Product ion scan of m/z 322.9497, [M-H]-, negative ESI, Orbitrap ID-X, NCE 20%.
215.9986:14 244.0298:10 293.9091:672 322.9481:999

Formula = C12H9BrN2O2S
Fragments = 293.9091 C10H3BrN2O2S-
Rdbe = 9
Smiles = CCOc1c(Br)ccc2c1sc1nc[nH]c(=O)c12
